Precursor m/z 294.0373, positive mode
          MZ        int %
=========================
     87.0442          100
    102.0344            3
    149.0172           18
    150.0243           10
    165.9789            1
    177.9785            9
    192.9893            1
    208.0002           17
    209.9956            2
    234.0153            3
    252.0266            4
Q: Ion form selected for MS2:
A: [M+H]+
Q: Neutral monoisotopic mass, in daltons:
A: 293.0293
Q: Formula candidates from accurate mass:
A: C12H11N3O2S2 (+2.6 ppm), C8H12Cl2F3N3O (-3.2 ppm), C11H16ClNO2S2 (-3.7 ppm), C9H15ClF3NS2 (+4.7 ppm), C11H8ClN5O3 (-5.3 ppm); 58 CHNOPSFCl formulas within 10 ppm
Q: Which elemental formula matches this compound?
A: C12H11N3O2S2
Q: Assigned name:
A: 2-{7-thia-2,4,5-triazatricyclo[6.4.0.0,2,6]dodeca-1(12),3,5,8,10-pentaen-3-ylsulfanyl}ethyl acetate
Q: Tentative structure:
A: CC(=O)OCCSc1nnc2sc3ccccc3n12
Q: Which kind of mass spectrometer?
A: Bruker timsTOF Pro 2
Q: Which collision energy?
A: 40 eV
Q: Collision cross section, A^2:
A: 157.8
